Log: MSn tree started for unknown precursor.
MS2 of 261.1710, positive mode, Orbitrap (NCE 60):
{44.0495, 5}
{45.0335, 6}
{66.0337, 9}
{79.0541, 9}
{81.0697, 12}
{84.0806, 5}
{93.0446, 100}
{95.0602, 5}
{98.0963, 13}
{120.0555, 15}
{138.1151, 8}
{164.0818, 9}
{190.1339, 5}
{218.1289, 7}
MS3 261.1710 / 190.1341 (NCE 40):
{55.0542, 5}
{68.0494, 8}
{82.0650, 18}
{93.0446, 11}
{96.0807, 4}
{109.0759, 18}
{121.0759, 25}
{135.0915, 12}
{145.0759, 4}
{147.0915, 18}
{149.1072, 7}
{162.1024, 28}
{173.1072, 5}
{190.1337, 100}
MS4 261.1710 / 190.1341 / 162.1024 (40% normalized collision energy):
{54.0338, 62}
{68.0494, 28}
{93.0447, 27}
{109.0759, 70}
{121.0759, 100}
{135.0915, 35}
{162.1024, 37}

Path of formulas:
C14H21N4O+, minus C3H5NO gives C11H16N3+, minus C2H4 gives C9H12N3+
Which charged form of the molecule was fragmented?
[M+H]+
MolecularFormula:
C14H20N4O
Structure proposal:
Cc1nccc(C(=O)N2CCN3CCCCC3C2)n1
